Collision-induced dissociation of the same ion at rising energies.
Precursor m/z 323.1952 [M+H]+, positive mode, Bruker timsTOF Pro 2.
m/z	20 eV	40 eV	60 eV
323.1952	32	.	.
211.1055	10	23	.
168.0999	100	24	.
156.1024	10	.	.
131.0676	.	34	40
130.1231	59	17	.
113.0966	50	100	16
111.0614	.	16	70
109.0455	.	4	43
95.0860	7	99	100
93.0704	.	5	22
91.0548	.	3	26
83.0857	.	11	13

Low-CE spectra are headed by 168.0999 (C7H13F3N+); high-CE spectra are headed by 95.0860 (C7H11+).
{"fragments": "211.1055 C8H14F3N2O+; 168.0999 C7H13F3N+; 156.1024 C8H14NO2+; 131.0676 C7H9F2+; 130.1231 C7H16NO+; 113.0966 C7H13O+; 95.0860 C7H11+; 93.0704 C7H9+", "formula": "C15H25F3N2O2", "smiles": "C(F)(F)(F)C1CCCC(NC(=O)NC(C)C2CCOCC2)C1"}
